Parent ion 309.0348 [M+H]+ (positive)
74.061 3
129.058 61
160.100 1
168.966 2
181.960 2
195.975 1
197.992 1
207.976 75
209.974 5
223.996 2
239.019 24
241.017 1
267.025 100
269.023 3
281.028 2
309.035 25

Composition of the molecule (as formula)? C12H13BrN4O
Parent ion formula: C12H14BrN4O+
Which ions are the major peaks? 267.025 C10H12BrN4+
Rings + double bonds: 8
Structural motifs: amide; benzene ring; aryl bromide
Q: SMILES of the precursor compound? CC(=O)N(C)Cc1cn(-c2ccc(Br)cc2)nn1
Instrument: Bruker timsTOF Pro 2
Energy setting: 20 eV
Collision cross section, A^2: 162.6
